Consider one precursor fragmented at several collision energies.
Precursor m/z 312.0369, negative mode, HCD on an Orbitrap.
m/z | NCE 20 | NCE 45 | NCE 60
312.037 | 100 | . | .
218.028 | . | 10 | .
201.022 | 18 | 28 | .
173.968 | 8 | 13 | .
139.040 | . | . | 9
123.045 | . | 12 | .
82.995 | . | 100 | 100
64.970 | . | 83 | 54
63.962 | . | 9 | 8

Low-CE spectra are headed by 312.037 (C13H14NO4S2-); high-CE spectra are headed by 82.995 (C4H3S-).
ADDUCT: [M-H]-
FORMULA: C13H15NO4S2
SMILES: COc1ccc(S(=O)(=O)NCc2cccs2)cc1OC
